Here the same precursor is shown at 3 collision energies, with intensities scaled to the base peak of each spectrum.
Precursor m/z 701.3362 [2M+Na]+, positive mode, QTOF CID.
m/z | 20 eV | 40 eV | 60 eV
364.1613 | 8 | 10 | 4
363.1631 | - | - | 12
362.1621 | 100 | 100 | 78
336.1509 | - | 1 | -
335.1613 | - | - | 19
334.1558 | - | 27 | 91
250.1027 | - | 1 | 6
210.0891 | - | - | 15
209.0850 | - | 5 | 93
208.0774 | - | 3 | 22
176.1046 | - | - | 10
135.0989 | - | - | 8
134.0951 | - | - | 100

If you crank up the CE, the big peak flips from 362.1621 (C15H25N5NaO2S+) to 134.0951 (C7H13NNa+).
Formula: C15H25N5O2S
Smiles: CC1CCC(NC(=O)CSc2nnnn2C2CCOCC2)CC1
